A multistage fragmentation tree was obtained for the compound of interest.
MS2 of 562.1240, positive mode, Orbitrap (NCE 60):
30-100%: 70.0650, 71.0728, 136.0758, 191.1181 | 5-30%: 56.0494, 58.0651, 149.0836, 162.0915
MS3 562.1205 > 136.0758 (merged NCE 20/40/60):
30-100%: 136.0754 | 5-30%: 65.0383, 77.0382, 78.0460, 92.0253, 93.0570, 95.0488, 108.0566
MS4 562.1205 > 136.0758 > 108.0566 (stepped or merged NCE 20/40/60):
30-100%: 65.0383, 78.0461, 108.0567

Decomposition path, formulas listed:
C23H29BrN7O3S+ -(C15H19BrN6O2S)-> C8H10NO+ -(CH2N)-> C7H8O+
Which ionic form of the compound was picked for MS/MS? [M+H]+. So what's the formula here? C23H28BrN7O3S. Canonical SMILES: CNS(=O)(=O)c1ccccc1Nc1nc(Nc2ccc(N3CCN(C)CC3)cc2OC)ncc1Br. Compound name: ALK inhibitor 1.
